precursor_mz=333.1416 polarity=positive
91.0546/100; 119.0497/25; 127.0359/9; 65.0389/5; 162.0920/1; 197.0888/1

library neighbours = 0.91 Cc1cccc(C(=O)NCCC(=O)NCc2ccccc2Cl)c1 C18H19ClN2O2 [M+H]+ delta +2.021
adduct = [M+H]+
formula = C18H18F2N2O2
precursor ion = C18H19F2N2O2+
smiles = Cc1cccc(C(=O)NCCNC(=O)Cc2cc(F)ccc2F)c1
instrument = Bruker timsTOF Pro 2
collision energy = 60 eV
ccs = 181.8
